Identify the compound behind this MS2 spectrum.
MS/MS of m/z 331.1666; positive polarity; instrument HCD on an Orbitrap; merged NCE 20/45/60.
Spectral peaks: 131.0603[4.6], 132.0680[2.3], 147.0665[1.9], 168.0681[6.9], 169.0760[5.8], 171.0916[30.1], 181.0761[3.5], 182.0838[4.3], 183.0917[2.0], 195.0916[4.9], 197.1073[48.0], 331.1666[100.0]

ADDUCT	[M+H]+
PRECURSOR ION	C19H19N6+
FORMULA	C19H18N6
RDBE	14
GROUPS	pyridine, piperidine, pyrazole
SMILES	c1cnc2nc(C3CCN(c4nccn5nccc45)CC3)ccc2c1
